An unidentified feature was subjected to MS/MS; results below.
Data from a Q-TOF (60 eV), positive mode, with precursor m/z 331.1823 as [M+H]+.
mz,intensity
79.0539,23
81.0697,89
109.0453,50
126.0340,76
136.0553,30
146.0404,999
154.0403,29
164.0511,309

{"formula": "C19H23FN2O2", "smiles": "O=C1CC(C(=O)N2CCCC3CCCCC32)c2ccc(F)cc2N1"}
